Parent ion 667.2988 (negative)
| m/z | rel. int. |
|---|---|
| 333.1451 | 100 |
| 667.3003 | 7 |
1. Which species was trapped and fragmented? [2M-H]-
2. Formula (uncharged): C17H22N2O5
3. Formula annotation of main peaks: 333.1451 C17H21N2O5-
4. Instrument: Bruker timsTOF Pro 2
5. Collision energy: 20 eV
6. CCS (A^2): 257.5
